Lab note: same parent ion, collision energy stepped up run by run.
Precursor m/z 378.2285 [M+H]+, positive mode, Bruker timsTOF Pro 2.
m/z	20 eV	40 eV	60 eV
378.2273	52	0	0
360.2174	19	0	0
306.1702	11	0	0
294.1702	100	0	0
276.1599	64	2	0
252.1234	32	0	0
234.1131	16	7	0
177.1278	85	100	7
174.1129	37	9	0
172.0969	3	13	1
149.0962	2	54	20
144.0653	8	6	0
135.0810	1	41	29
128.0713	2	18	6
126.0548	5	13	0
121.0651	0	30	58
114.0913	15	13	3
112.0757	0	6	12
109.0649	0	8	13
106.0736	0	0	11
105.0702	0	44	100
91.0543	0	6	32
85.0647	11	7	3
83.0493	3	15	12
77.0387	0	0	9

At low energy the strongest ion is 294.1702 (C16H24NO4+), but at high energy 105.0702 (C8H9+) outgrows it.
Q: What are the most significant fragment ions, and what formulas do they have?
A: 360.2174 C21H30NO4+; 306.1702 C17H24NO4+; 294.1702 C16H24NO4+; 276.1599 C16H22NO3+; 252.1234 C13H18NO4+; 234.1131 C13H16NO3+; 177.1278 C12H17O+; 174.1129 C8H16NO3+
Q: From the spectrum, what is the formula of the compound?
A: C21H31NO5
Q: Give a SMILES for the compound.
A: Cc1ccc(C(C)C)c(OC(C)C(=O)N(CCC(=O)O)C2CCOCC2)c1
